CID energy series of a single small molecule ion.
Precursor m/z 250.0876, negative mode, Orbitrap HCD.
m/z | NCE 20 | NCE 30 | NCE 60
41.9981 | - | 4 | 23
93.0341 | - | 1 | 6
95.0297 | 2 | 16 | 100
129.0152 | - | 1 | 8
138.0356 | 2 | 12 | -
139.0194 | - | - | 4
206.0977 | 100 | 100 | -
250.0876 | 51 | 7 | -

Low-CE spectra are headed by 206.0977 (C12H13FNO-); high-CE spectra are headed by 95.0297 (C6H4F-).
So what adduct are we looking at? [M-H]-
MS2 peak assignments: 206.0977 C12H13FNO-, 138.0356 C7H5FNO-, 95.0297 C6H4F-, 41.9981 CNO-
Formula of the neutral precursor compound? C13H14FNO3
Compound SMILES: O=C(O)C1CCCN(C(=O)c2ccc(F)cc2)C1
